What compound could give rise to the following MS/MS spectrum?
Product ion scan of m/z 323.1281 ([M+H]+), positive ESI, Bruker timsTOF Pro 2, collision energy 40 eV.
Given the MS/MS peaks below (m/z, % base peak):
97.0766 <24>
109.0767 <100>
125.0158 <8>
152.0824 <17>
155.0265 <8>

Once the [M+H]+ adduct is accounted for, M = 323.1281 - 1.0073 = 322.1208 Da.
Candidates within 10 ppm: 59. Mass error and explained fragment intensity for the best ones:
C13H18N6O2S -1.2 ppm, 100%
C8H19ClN10S +1.5 ppm, 100%
C15H19ClN4O2 +3.6 ppm, 100%
C10H20Cl2N8 +6.3 ppm, 100%
Coverage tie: C15H19ClN4O2 and C10H20Cl2N8. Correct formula C15H19ClN4O2, mass error +3.6 ppm, RDBE 8.
Product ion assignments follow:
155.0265 C8H8ClO+, loss of C7H12N4O
152.0824 C7H10N3O+, loss of C8H10ClNO
125.0158 C7H6Cl+, loss of C8H14N4O2; chlorobenzyl
109.0767 C6H9N2+, loss of C9H11ClN2O2
97.0766 C5H9N2+, loss of C10H11ClN2O2
Which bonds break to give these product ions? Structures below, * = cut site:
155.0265 *Cc1ccc(Cl)cc1OC
152.0824 *C(=O)NCc1cnn(C)c1C
125.0158 *Cc1ccc(Cl)cc1*
109.0767 *Cc1cnn(C)c1C
Match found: C15H19ClN4O2 / COc1cc(Cl)ccc1CNC(=O)NCc1cnn(C)c1C
